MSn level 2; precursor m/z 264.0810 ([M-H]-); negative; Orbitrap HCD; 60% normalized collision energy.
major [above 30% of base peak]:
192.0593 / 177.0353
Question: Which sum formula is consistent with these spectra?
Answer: C12H15N3O2S
Question: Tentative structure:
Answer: N(c1nc(C)nc2sc(C)c(C)c12)C(C)C(=O)O
